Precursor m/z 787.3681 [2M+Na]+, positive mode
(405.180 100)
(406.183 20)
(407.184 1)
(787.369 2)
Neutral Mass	382.1893
Formula	C22H26N2O4
Fragments	405.180 C22H26N2NaO4+
Instrument	Bruker timsTOF Pro 2
Collision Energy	20 eV
Ccs	261.9
